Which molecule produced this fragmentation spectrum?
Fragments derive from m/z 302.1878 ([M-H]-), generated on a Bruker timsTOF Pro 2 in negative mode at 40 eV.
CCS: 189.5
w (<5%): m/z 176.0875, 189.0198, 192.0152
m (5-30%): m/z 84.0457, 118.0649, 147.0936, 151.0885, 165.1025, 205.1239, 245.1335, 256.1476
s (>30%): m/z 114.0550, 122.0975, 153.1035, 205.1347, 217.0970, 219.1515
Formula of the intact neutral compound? C17H25N3O2. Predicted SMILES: CC(C)Cc1c[nH]c(C(=O)N2CCCC2C(=O)NC2CC2)c1. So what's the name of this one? N-cyclopropyl-1-[4-(2-methylpropyl)-1H-pyrrole-2-carbonyl]pyrrolidine-2-carboxamide.
